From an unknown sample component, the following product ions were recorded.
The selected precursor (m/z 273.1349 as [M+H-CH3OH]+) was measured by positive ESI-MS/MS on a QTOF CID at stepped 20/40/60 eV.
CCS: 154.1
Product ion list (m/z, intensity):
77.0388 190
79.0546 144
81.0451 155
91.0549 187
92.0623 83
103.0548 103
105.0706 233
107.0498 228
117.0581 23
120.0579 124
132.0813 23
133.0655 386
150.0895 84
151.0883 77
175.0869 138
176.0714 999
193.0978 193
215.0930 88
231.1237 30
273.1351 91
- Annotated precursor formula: C14H17N4O2+
- Top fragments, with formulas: 176.0714 C10H10NO2+; 133.0655 C9H9O+; 105.0706 C8H9+
- How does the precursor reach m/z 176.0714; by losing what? C4H7N3
- Molecular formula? C15H20N4O3
- What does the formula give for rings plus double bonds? 8
- Deduced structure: COCc1ccc(C2CCCN2C(=O)NCc2cc[nH]n2)o1
